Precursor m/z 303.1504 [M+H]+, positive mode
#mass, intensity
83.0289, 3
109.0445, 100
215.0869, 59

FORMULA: C17H19FN2O2
FRAGMENTS: 215.0869 C14H12FO+, 109.0445 C7H6F+
CLASS: Organic acids and derivatives > Carboxylic acids and derivatives > Amino acids, peptides, and analogues
NAME: Safinamide
SMILES: CC(NCc1ccc(OCc2cccc(F)c2)cc1)C(N)=O
INSTRUMENT: Orbitrap ID-X
COLLISION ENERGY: merged NCE 15/20/60
